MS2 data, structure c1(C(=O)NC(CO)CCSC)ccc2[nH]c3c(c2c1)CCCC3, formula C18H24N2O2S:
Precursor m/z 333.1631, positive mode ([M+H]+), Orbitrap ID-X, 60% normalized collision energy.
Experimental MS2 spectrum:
{142.0653 (140), 170.0967 (198), 174.0916 (20), 188.1072 (601), 198.0915 (999)}
